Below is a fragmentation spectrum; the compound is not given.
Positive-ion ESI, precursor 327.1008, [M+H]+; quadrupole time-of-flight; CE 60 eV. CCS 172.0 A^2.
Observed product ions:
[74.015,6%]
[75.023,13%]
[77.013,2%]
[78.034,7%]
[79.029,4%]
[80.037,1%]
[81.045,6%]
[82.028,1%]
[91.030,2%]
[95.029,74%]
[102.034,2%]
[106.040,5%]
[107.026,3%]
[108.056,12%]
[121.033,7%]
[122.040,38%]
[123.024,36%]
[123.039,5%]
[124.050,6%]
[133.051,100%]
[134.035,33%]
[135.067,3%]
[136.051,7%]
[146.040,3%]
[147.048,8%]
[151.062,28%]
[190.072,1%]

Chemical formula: C15H11FN6O2. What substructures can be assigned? benzene ring; pyrazole; pyrimidine; aryl fluoride. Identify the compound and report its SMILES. Cn1ncc2c(=O)n(Cc3noc(-c4ccc(F)cc4)n3)cnc21.
